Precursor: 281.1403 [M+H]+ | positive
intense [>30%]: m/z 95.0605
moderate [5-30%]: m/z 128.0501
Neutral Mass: 280.1324
Candidate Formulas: C16H16N4O (+2.2 ppm), C11H16F4N4 (+6.8 ppm), C15H20O5 (+7.0 ppm); 19 CHNOPSFCl formulas within 10 ppm
Formula: C16H16N4O
Smiles: CN(Cc1nccn1C)C(=O)c1ccc2ccccc2n1
Name: N-methyl-N-[(1-methyl-1H-imidazol-2-yl)methyl]quinoline-2-carboxamide
Instrument: Bruker timsTOF Pro 2
Collision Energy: 40 eV
Ccs: 163.3
